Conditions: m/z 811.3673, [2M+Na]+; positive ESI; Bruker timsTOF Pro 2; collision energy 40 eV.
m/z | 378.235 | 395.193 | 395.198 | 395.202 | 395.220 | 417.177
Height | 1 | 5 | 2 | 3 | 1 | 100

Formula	C23H26N2O4
